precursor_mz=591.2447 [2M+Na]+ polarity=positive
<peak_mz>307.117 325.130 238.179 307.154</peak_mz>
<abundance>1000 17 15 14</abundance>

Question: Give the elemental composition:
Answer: C15H16N4O2
Question: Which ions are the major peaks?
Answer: 307.117 C15H16N4NaO2+
Question: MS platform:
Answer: Bruker timsTOF Pro 2
Question: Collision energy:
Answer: 60 eV
Question: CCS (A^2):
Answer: 252.9
